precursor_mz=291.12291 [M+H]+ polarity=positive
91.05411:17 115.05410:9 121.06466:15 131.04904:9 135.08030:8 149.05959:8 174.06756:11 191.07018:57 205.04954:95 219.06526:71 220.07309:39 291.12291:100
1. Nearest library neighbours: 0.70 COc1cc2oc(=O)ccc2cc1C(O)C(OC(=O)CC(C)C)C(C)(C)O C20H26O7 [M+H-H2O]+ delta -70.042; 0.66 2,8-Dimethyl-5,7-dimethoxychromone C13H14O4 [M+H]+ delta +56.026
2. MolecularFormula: C16H18O5
3. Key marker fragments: 91.05411 = benzyl/tropylium
4. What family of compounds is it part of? Phenylpropanoids and polyketides / Coumarins and derivatives
5. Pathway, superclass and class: Shikimates and Phenylpropanoids / Coumarins / Simple coumarins
6. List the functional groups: alcohol, methoxy, benzene ring
7. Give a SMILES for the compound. C=C(C)C(O)Cc1c(OC)cc2oc(=O)ccc2c1OC
8. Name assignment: (-)-Toddanol
9. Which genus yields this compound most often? Toddalia
10. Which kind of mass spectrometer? Orbitrap ID-X, MSn scans merged into one pseudo-MS2
11. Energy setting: merged NCE 20/40/45/60
